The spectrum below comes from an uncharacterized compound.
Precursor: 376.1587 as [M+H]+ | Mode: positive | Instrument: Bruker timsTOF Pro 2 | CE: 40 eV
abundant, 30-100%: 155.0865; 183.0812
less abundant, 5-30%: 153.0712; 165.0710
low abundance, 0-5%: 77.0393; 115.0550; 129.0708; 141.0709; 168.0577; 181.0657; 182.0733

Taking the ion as [M+H]+, the neutral mass is 376.1587 - 1.0073 = 375.1514 Da.
Taking C20H25NO4S from the 84 candidates at 10 ppm (+2.7 ppm error, RDBE 9).
Annotated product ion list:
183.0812 C13H11O+, loss of C7H15NO3S
181.0657 C13H9O+, loss of C7H17NO3S
165.0710 C13H9+, loss of C7H17NO4S
155.0865 C12H11+, loss of C8H15NO4S
153.0712 C12H9+, loss of C8H17NO4S
Which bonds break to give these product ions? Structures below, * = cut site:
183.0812 *Cc1ccccc1Oc1ccccc1
181.0657 *Cc1ccccc1Oc1ccccc1
Correct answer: CC(C(=O)NC(C)(C)C)S(=O)(=O)Cc1ccccc1Oc1ccccc1 with formula C20H25NO4S
